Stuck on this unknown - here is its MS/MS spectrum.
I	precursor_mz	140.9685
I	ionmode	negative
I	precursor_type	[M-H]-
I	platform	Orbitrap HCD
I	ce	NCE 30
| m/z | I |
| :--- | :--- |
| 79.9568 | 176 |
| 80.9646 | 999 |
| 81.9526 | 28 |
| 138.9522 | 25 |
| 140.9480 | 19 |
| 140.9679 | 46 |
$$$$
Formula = C2H6O3S2
Smiles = O=S(=O)(O)CCS
Name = 2-Mercaptoethanesulfonic acid
